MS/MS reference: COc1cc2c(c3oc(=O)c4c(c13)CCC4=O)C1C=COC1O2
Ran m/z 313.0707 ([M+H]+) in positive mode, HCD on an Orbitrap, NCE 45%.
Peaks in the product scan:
|ProductMz|norm. int.|Annotation|
|---|---|---|
|285.077|100|C16H13O5+|
|270.053|71|C15H10O5+|
|269.045|59|C15H9O5+|
|241.050|55|C14H9O4+|
|242.058|51|C14H10O4+|
|313.072|45|C17H13O6+|
|214.063|40|C13H10O3+|
|284.069|34|C16H12O5+|
|257.081|33|C15H13O4+|
|201.091|32|C13H13O2+|
|229.086|30|C14H13O3+|
|243.066|24|C14H11O4+|
|298.048|20|C16H10O6+|
|253.050|17|C15H9O4+|
|252.042|14|C15H8O4+|
|215.071|13|C13H11O3+|
